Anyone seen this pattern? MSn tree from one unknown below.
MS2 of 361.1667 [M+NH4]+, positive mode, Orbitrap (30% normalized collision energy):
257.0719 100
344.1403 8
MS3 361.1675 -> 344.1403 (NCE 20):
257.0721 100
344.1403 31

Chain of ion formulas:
C18H22FN4O3+ -(H3N)-> C18H19FN3O3+
- From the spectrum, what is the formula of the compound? C18H18FN3O3
- Any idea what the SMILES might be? c1c(NC(=O)c2ccc(F)cn2)ccc(C)c1C(=O)N1CCOCC1
